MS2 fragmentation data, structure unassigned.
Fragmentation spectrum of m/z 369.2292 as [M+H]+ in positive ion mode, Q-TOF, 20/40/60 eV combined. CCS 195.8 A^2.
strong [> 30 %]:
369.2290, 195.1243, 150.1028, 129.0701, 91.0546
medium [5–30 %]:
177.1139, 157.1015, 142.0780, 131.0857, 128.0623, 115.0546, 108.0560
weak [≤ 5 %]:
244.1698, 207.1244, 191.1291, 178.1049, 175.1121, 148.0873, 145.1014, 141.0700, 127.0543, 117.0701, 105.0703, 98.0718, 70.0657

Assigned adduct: [M+H]+. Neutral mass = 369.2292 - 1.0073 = 368.2219 Da.
For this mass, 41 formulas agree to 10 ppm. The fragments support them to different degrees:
C18H29FN4O3 -1.2 ppm, 96%
C21H28N4O2 +1.9 ppm, 98%
C14H25FN10O +6.1 ppm, 98%
C18H32N4O2S -7.3 ppm, 96%
C17H24N10 +9.2 ppm, 79%
Tied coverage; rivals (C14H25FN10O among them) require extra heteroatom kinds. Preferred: C21H28N4O2, +1.9 ppm, RDBE 10.
With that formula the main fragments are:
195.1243 C9H15N4O+, loss of C12H14O
177.1139 C9H13N4+, loss of C12H16O2
150.1028 C8H12N3+, loss of C13H17NO2
131.0857 C10H11+, loss of C11H18N4O2
129.0701 C10H9+, loss of C11H20N4O2
128.0623 C10H8+, loss of C11H21N4O2
91.0546 C7H7+, loss of C14H22N4O2
The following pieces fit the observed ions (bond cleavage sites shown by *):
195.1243 *NC1CCCN(c2cnn(C)c2)C1=O
The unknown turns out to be 1-(1-methyl-1H-pyrazol-4-yl)-3-{[(4-phenyloxan-4-yl)methyl]amino}piperidin-2-one; its formula is C21H28N4O2 and its SMILES is Cn1cc(N2CCCC(NCC3(c4ccccc4)CCOCC3)C2=O)cn1.
